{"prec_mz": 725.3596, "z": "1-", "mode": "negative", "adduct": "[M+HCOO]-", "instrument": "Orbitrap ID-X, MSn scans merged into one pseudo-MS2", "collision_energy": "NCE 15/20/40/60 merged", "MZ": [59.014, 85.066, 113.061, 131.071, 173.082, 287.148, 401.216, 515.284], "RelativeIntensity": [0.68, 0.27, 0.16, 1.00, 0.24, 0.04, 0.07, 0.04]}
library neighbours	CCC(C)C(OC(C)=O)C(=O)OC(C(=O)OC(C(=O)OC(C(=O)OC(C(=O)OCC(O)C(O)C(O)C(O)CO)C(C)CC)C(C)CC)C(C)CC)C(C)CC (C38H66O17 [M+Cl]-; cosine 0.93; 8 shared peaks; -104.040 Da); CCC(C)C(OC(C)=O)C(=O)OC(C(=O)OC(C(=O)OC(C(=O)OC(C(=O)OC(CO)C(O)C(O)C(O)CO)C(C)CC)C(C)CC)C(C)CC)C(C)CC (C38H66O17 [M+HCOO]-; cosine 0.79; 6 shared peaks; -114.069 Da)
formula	C32H56O15
precursor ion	C33H57O17-
fragments	173.082 C8H13O4-; 131.071 C6H11O3-; 113.061 C6H9O2-; 85.066 C5H9O-; 59.014 C2H3O2-
diagnostic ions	59.014 = acetate or sugar cross-ring ion
class	Depsipeptides
groups	ester, alcohol
smiles	C(O)(COC(=O)C(OC(=O)C(OC(=O)C(OC(=O)C(OC(C)=O)C(C)CC)C(C)CC)C(C)CC)C(C)CC)C(O)C(O)C(O)CO
